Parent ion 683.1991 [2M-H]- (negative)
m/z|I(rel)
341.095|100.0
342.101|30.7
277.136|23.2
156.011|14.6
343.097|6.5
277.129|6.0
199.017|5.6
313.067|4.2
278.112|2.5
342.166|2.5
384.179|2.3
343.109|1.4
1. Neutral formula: C18H18N2O3S
2. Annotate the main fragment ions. 156.011 C6H6NO2S-
3. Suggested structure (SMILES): NS(=O)(=O)c1ccc(C(=O)NC2C3CCc4ccccc4C32)cc1
4. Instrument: Bruker timsTOF Pro 2
5. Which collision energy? 60 eV
6. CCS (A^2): 259.4
